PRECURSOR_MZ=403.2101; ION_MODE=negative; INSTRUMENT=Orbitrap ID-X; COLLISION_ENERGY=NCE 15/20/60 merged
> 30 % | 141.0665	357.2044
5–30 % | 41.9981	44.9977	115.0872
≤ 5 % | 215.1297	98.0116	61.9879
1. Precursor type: [M+HCOO]-
2. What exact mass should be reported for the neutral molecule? 358.2117
3. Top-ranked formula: C18H26N6O2
4. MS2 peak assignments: 357.2044 C18H25N6O2-; 215.1297 C12H15N4-; 141.0665 C6H9N2O2-; 115.0872 C5H11N2O-; 41.9981 CNO-
5. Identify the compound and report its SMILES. CCCc1c(NC(=O)NC(CCC)C(N)=O)cnn1-c1cc(C)ccn1
